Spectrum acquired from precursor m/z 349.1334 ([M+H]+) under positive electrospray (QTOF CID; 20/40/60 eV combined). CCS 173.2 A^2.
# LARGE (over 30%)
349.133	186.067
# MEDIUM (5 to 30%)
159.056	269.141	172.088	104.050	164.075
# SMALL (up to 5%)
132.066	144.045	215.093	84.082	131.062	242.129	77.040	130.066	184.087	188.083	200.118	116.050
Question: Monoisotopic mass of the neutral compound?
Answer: 348.1256
Question: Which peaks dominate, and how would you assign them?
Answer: 269.141 C15H17N4O+; 186.067 C10H8N3O+; 104.050 C7H6N+
Question: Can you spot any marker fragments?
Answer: 84.082 = tetrahydropyridinium (piperidine type)
Question: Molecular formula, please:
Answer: C16H20N4O3S
Question: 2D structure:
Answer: Cc1ccc(-n2cnnc2)c(C(=O)N2CCCC(S(C)(=O)=O)C2)c1
